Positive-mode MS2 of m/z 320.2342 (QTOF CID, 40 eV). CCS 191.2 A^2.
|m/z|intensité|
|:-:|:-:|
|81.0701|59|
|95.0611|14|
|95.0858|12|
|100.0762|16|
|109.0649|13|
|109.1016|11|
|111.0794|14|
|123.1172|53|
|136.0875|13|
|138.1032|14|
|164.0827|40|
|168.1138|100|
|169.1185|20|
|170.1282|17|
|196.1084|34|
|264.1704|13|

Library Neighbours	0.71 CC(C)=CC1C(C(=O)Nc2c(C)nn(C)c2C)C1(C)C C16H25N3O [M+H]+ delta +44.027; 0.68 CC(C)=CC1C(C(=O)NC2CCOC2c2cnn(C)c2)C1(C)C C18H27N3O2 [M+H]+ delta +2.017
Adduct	[M+H]+
Neutral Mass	319.2260
Formula	C18H29N3O2
Fragments	196.1084 C9H14N3O2+; 170.1282 C8H16N3O+; 168.1138 C8H14N3O+; 164.0827 C8H10N3O+; 123.1172 C9H15+; 100.0762 C5H10NO+; 95.0611 C5H7N2+; 81.0701 C6H9+
Smiles	COCCn1nc(C)c(NC(=O)C2C(C=C(C)C)C2(C)C)c1C
